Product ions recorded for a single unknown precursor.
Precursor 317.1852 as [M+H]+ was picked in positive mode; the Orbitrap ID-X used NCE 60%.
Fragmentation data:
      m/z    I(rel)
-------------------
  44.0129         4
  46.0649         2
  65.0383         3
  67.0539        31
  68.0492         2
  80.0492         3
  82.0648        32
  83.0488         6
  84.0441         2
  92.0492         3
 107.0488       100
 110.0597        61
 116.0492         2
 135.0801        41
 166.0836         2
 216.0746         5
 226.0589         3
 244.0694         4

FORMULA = C18H24N2O3
GROUPS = amide; tertiary amine; benzene ring; furan
SMILES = CCOc1ccc(CC(=O)NCC(c2ccco2)N(C)C)cc1
